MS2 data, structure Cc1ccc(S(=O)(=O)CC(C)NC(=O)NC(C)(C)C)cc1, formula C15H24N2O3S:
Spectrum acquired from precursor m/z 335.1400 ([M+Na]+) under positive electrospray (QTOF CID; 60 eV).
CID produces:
Big peaks, above 30% of base peak | 101.071 [C4H9N2O+] / 115.054 / 116.063 / 144.058
Mid-size peaks, 5-30% | 79.054 [C6H7+] / 81.071 / 118.076 / 143.071
Small peaks, below 5% | 80.046 [C3H7NNa+] / 81.068 / 90.047 [C7H6+] / 105.036 / 117.072 / 140.051 / 160.075 / 161.085 / 211.087
